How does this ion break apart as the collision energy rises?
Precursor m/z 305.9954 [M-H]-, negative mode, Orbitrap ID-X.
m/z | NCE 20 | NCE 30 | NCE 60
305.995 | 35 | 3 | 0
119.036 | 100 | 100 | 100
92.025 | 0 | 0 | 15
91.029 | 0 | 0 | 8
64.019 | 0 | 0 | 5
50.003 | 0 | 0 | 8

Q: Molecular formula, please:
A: C12H7Cl2N5O
Q: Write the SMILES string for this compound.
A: c1nnc2ccc(C(=O)Nc3ccc(Cl)c(Cl)c3)nn12
